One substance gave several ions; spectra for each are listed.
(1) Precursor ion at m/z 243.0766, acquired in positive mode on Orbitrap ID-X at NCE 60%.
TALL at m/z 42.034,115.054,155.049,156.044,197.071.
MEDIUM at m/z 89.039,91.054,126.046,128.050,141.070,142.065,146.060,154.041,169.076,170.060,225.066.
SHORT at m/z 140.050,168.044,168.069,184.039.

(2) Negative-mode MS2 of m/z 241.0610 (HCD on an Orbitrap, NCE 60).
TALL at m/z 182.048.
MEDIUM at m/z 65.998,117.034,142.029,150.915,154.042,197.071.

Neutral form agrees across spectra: 242.0693 from 243.0766 as [M+H]+; 242.0683 from 241.0610 as [M-H]-.
Q: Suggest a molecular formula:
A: C13H10N2O3
Q: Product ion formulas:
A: from the [M+H]+ precursor, 225.066 C13H9N2O2+, 197.071 C12H9N2O+, 169.076 C11H9N2+, 91.054 C7H7+, 89.039 C7H5+
Q: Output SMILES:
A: Cn1cc(C(=O)O)c(-c2coc3ccccc23)n1
